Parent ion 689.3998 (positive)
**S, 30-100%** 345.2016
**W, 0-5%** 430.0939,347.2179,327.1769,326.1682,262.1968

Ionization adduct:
[2M+H]+
Identify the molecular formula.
C17H24N6O2
Formula, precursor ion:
C34H49N12O4+
MS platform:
Bruker timsTOF Pro 2
Collision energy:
20 eV
Collision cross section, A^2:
251.6
